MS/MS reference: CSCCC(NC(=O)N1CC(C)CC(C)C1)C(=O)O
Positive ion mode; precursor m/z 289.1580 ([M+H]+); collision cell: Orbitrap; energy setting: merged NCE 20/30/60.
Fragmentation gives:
55.054,74 [C4H7+] / 56.049,9 [C3H6N+] / 69.069,8 [C5H9+] / 97.101,19 [C7H13+] / 104.052,35 [C4H10NS+] / 112.112,7 [C7H14N+] / 140.107,100 [C8H14NO+] / 289.158,7 [C13H25N2O3S+].
